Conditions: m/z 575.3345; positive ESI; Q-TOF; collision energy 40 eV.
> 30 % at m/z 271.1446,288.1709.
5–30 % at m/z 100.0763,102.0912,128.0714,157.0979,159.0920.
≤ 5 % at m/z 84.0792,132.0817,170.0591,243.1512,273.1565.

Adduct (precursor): [2M+H]+. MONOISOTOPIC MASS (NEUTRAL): 287.1634. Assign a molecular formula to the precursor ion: C32H43N6O4+. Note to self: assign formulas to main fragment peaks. 288.1709 C16H22N3O2+, 271.1446 C16H19N2O2+, 128.0714 C6H10NO2+. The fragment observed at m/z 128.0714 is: C6H10NO2+. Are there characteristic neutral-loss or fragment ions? 159.0920 = tryptophan immonium, 84.0792 = tetrahydropyridinium (piperidine type). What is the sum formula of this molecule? C16H21N3O2. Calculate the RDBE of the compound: 8. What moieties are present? amide, alcohol, primary amine, benzene ring, indole, piperidine. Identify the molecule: (2R)-2-amino-1-(3-hydroxypiperidin-1-yl)-3-(1H-indol-3-yl)propan-1-one. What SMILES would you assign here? NC(Cc1c[nH]c2ccccc12)C(=O)N1CCCC(O)C1.
